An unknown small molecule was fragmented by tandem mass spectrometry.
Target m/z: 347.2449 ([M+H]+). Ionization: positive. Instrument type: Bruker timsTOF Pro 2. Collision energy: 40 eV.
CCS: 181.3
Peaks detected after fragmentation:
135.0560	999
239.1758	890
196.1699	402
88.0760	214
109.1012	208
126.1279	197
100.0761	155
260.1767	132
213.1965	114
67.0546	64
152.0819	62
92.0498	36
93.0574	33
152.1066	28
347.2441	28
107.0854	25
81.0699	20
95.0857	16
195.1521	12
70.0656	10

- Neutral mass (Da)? 346.2369
- What's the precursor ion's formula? C19H31N4O2+
- Formula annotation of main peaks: 239.1758 C13H23N2O2+; 196.1699 C12H22NO+; 135.0560 C7H7N2O+
- Peak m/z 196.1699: C12H22NO+
- Identify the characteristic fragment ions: 100.0761 = methylene-morpholinium
- What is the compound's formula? C19H30N4O2
- What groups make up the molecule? tertiary amine; urea; pyridine; morpholine
- Identify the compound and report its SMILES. O=C(NCc1ccncc1)NCC1(CN2CCOCC2)CCCCC1
- Compound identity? 1-({1-[(morpholin-4-yl)methyl]cyclohexyl}methyl)-3-[(pyridin-4-yl)methyl]urea
